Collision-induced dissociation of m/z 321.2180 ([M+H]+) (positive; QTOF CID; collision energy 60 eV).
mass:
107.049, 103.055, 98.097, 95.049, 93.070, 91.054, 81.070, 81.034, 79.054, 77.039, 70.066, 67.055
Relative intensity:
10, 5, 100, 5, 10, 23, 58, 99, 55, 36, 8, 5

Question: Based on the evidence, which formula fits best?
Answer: C18H28N2O3
Question: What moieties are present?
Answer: methoxy; urea; furan
Question: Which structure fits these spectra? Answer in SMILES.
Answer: C1CC(NC(=O)N2CCCCCC2c2ccco2)CCC1OC
